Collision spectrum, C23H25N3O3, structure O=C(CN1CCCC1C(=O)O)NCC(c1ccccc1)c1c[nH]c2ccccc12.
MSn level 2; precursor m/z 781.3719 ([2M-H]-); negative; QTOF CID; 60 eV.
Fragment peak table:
|mz|int|Annotation|
|---|---|---|
|126.0559|0.04|C6H8NO2-|
|153.0669|0.09|C7H9N2O2-|
|171.0780|0.05|C7H11N2O3-|
|206.0972|0.04|C15H12N-|
|235.1247|0.05|C16H15N2-|
|346.1922|0.08|C22H24N3O-|
|390.1824|1.00|C23H24N3O3-|
CCS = 277.7
